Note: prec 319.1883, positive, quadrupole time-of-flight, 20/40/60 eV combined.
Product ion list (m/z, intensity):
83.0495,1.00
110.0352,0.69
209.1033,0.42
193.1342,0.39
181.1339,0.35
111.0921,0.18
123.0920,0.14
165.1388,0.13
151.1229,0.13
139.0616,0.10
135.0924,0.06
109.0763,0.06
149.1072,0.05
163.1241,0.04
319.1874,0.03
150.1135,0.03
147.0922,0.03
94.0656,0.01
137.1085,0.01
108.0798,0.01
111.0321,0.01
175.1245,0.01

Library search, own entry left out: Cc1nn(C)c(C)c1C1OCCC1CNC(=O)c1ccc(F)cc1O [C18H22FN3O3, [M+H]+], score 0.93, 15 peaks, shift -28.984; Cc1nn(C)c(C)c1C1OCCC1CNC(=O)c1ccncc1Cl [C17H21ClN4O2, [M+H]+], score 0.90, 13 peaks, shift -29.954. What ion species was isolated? [M+H]+. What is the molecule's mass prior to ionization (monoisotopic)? 318.1804. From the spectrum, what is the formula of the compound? C15H22N6O2. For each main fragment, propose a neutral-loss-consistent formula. 209.1033 C9H13N4O2+, 110.0352 C4H4N3O+, 83.0495 C5H7O+. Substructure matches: amide; pyrazole. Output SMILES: Cc1nn(C)c(C)c1C1OCCC1CNC(=O)c1cnn(C)n1.
